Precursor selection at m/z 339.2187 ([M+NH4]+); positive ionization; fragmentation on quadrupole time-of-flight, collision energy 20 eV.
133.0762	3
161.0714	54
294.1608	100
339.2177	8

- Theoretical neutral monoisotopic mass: 321.1853
- Which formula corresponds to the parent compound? C17H24FN3O2
- Product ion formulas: 294.1608 C15H21FN3O2+, 161.0714 C9H9N2O+, 133.0762 C8H9N2+
- Anyone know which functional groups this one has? tertiary amine, urea, benzene ring, aryl fluoride
- Molecular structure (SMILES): O=C(NC1CCCOc2ccc(F)cc21)N1CCCN(C)CC1
- Name: N-(7-fluoro-2,3,4,5-tetrahydro-1-benzoxepin-5-yl)-4-methyl-1,4-diazepane-1-carboxamide
